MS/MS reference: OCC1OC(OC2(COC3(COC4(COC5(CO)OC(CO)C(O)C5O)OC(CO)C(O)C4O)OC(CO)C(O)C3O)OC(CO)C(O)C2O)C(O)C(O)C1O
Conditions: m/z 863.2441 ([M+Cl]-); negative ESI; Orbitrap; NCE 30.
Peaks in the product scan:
89.0240 / 20
101.0241 / 22
113.0241 / 13
119.0346 / 8
143.0347 / 8
161.0453 / 24
179.0558 / 100
323.0981 / 27
341.1090 / 18
485.1522 / 23
647.2074 / 20
827.2707 / 14
